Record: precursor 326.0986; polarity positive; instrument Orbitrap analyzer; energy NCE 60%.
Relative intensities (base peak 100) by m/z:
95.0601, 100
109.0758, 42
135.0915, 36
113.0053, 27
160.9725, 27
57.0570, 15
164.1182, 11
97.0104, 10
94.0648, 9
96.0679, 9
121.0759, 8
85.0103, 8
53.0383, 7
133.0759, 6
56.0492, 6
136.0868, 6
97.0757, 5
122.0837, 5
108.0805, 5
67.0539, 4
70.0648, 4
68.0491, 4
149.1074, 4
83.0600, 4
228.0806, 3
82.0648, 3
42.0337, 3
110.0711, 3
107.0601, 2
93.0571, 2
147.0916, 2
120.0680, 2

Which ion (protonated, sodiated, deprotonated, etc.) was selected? [M+H]+. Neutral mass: 325.0919. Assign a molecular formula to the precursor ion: C14H20N3O2S2+. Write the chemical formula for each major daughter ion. 164.1182 C9H14N3+; 160.9725 C5H5O2S2+; 135.0915 C8H11N2+; 109.0758 C6H9N2+; 97.0104 C5H5S+; 95.0601 C5H7N2+; 94.0648 C6H8N+; 57.0570 C3H7N+. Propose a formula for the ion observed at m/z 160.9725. C5H5O2S2+. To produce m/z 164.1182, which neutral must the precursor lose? C5H6O2S2. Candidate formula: C14H19N3O2S2. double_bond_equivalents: 7. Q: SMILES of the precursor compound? Cc1ccc(S(=O)(=O)N2CCCC(c3ccn(C)n3)C2)s1.
